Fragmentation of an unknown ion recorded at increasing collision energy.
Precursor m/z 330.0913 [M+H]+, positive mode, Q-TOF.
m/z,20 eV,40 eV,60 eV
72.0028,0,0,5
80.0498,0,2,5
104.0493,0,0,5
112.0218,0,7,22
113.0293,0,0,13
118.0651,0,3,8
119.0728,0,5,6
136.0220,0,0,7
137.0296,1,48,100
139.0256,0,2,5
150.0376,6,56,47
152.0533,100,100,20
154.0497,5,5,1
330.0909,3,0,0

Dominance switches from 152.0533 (C8H10NS+) to 137.0296 (C7H7NS+) across the collision energy range.
1. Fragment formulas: 152.0533 C8H10NS+; 150.0376 C8H8NS+; 137.0296 C7H7NS+; 113.0293 C5H7NS+; 112.0218 C5H6NS+
2. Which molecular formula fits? C16H15N3O3S
3. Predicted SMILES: Cc1csc(C(NC(=O)c2cc(-c3ccco3)on2)C2CC2)n1
4. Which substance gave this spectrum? N-[cyclopropyl(4-methyl-1,3-thiazol-2-yl)methyl]-5-(furan-2-yl)-1,2-oxazole-3-carboxamide
